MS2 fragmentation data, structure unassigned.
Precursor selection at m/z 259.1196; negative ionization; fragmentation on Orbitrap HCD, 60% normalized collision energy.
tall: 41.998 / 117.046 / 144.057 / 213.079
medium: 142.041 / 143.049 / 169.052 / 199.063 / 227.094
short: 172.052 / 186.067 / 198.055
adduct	[M-H]-
formula	C13H16N4O2
smiles	c1cc2c(N)ncnc2cc1C(=O)NC(CC)CO
